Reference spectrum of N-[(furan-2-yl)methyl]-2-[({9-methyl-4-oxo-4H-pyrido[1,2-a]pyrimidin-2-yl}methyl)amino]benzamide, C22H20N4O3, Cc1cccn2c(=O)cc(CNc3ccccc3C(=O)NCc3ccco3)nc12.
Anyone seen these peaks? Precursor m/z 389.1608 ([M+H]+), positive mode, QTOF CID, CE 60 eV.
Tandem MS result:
LARGE [above 30% of base peak]: 173.072 / 145.077 / 92.050. MEDIUM [5-30%]: 119.061 / 120.045 / 246.103 / 236.119 / 132.045 / 133.077 / 234.101 / 81.034 / 128.050 / 219.092 / 274.098. SMALL [below 5%]: 130.066 / 245.092.
